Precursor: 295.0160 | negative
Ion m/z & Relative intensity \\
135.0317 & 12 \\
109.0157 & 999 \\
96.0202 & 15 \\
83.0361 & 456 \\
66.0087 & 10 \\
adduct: [M-H]-
candidate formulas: C12H10Cl2N4O (+0.4 ppm), C12H9ClF4O2 (+1.9 ppm), C6H11ClF2N2O7 (+3.3 ppm), C6H12F3N2O4PS (+8.5 ppm); 73 CHNOPSFCl formulas within 10 ppm
formula: C12H10Cl2N4O
fragments: 109.0157 C3HN4O-; 83.0361 C2H3N4-
smiles: O=C(Nc1nnc[nH]1)C1CC1c1ccc(Cl)c(Cl)c1
instrument: Bruker timsTOF Pro 2
collision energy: 60 eV
ccs: 169.1
